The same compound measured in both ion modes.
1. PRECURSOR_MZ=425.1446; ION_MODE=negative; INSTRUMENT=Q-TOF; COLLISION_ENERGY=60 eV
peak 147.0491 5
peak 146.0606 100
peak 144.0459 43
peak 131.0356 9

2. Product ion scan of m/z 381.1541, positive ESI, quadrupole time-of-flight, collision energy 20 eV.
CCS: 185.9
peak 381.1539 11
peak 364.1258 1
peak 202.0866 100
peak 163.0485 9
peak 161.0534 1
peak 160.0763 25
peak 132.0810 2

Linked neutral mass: 380.1464 from 425.1446 as [M+HCOO]-; 380.1468 from 381.1541 as [M+H]+
Formula	C18H19F3N4O2
Fragments	from the [M+HCOO]- precursor, 146.0606 C9H8NO-, 144.0459 C9H6NO-
Smiles	Cn1cc(CNC(=O)CCN2C(=O)CCc3ccccc32)c(C(F)(F)F)n1
